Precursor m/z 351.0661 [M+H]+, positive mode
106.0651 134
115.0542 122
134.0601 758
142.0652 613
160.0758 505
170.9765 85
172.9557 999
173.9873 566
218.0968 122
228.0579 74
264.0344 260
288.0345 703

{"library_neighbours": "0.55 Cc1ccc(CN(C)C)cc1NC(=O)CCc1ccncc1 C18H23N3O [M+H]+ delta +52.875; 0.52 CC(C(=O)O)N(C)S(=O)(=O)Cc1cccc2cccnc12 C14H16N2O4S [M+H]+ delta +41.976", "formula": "C17H16Cl2N2O2", "smiles": "CC(=O)c1ccc(C)cc1NC(C(N)=O)c1c(Cl)cccc1Cl", "name": "loviride", "instrument": "Orbitrap ID-X", "collision_energy": "NCE 60"}
